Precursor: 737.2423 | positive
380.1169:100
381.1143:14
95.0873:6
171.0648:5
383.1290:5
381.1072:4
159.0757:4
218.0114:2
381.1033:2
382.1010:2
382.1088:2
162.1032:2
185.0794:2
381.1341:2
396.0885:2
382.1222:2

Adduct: [2M+Na]+
Which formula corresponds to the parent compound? C17H19N5O2S
SMILES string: CN(C)c1ccc(C2CCCN2S(=O)(=O)c2ccccc2C#N)nn1
MS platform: Bruker timsTOF Pro 2
CE: 60 eV
CCS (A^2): 260.8
